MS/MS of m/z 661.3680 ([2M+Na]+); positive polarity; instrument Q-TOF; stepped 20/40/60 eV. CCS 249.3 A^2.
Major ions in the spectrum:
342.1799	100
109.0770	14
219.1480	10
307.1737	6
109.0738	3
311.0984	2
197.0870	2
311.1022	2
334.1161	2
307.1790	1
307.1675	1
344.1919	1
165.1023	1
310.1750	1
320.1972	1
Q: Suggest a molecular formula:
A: C17H25N3O3
Q: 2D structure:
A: O=C(CC1CCN(C(=O)NCc2ccoc2)CC1)N1CCCC1
